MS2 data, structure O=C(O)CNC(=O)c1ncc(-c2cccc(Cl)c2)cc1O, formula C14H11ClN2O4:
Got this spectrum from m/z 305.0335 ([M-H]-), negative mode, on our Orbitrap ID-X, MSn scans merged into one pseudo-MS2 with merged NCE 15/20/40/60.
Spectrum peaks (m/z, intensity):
m/z 168.0448, Int. 0.15; m/z 176.0266, Int. 0.02; m/z 204.0213, Int. 0.51; m/z 261.0425, Int. 1.00; m/z 305.0324, Int. 0.06
